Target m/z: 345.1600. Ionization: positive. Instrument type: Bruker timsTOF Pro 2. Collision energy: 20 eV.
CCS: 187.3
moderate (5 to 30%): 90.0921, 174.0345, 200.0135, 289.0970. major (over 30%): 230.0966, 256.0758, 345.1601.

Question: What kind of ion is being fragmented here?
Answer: [M+H]+
Question: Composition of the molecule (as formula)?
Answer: C14H24N4O4S
Question: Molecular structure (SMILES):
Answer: CCC(CO)NC(=O)Nc1ccc(S(=O)(=O)NC(C)(C)C)cn1
